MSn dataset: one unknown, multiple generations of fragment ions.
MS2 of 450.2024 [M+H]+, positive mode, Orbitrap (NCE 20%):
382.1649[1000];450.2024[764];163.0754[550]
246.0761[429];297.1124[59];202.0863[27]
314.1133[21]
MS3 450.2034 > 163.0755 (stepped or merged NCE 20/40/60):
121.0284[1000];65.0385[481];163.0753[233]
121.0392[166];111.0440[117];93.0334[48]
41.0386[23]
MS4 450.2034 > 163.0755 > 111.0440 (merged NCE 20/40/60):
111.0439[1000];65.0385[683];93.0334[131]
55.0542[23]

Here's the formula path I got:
C25H28N3O5+ -(C15H17N3O3)-> C10H11O2+ -(C4H4)-> C6H7O2+
Formula: C25H27N3O5
Smiles: CCCOc1ccc(C(O)=C2C(=O)C(=O)N(CCCn3ccnc3)C2c2ccc(C)o2)cc1
